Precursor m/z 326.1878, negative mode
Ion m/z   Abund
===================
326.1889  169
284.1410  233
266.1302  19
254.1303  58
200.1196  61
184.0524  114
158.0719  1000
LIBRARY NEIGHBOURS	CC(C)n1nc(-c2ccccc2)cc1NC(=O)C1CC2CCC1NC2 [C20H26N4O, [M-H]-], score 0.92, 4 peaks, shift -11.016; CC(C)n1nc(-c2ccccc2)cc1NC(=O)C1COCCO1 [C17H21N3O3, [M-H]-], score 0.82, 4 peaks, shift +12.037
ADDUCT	[M-H]-
NEUTRAL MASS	327.1947
FORMULA	C19H25N3O2
FRAGMENTS	284.1410 C16H18N3O2-; 184.0524 C10H6N3O-; 158.0719 C9H8N3-
SMILES	CC1OCCCC1C(=O)Nc1cc(-c2ccccc2)nn1C(C)C
INSTRUMENT	Bruker timsTOF Pro 2
COLLISION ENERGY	40 eV
CCS	189.5
